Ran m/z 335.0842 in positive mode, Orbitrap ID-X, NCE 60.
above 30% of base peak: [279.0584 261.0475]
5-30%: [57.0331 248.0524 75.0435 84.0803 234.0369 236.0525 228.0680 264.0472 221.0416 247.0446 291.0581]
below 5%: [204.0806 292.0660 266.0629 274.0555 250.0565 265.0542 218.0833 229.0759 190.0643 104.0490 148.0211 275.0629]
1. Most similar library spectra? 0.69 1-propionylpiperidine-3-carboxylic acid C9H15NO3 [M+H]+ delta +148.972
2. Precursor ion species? [M+H]+
3. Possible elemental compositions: C19H14N2O2S (-2.0 ppm), C10H16FN6O2PS (-2.4 ppm), C13H20Cl2N4S (-4.9 ppm); 49 CHNOPSFCl formulas within 5 ppm
4. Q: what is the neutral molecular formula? C19H14N2O2S
5. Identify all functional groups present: ketone; nitrile; benzene ring; pyridine; thiophene
6. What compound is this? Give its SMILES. CC(=O)COc1nc(-c2ccccc2)cc(-c2cccs2)c1C#N
